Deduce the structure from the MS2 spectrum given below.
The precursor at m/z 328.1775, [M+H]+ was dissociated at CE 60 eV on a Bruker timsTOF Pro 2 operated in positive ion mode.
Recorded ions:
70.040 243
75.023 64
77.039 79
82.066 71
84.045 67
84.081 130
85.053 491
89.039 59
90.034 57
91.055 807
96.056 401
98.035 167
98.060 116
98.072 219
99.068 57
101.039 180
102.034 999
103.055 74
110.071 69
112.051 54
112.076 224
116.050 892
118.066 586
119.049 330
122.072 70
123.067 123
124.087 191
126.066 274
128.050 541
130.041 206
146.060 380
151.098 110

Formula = C17H21N5O2
Smiles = CCn1cnnc1C1CN(CCOc2ccc(C#N)cc2)CCO1
Name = 4-{2-[2-(4-ethyl-4H-1,2,4-triazol-3-yl)morpholin-4-yl]ethoxy}benzonitrile
